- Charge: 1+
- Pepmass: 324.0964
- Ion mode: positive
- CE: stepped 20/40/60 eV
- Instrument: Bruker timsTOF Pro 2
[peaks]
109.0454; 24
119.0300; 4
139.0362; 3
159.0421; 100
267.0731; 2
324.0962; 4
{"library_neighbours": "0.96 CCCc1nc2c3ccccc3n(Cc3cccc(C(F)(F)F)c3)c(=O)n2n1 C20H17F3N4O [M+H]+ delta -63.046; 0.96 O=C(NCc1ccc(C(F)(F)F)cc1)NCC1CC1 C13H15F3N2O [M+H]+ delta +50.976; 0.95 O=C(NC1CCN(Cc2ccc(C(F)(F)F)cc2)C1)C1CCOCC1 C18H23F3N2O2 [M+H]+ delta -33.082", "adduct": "[M+H-H2O]+", "candidate_formulas": "C15H14F3N3O3 (+2.8 ppm), C11H20ClF4NO4 (-5.9 ppm), C11H21Cl2N5O3 (-7.2 ppm), C20H14F3NO (-9.0 ppm), C15H20ClN3O2S (+9.4 ppm); 82 CHNOPSFCl formulas within 10 ppm", "formula": "C15H14F3N3O3", "fragments": "159.0421 C8H6F3+, 109.0454 C7H6F+", "smiles": "CN(Cc1cccc(C(F)(F)F)c1)C(=O)c1c(C(=O)O)cnn1C", "name": "1-methyl-5-[methyl({[3-(trifluoromethyl)phenyl]methyl})carbamoyl]-1H-pyrazole-4-carboxylic acid"}
